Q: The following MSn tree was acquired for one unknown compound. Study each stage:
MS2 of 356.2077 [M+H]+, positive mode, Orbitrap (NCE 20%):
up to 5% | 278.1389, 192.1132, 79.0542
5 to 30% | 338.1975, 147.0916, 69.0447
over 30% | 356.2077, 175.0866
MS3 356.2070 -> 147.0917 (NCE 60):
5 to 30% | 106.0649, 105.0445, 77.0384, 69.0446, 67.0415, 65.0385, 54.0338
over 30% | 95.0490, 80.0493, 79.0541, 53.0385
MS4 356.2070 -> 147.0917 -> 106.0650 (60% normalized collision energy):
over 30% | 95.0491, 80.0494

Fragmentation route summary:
C19H26N5O2+ -(C10H15N3O2)-> C9H11N2+ -(C2H3N)-> C7H8N+
formula: C19H25N5O2
smiles: Cc1nc(C2CC2)nc(C)c1C(=O)NC1CC(Cn2cccn2)CC1O
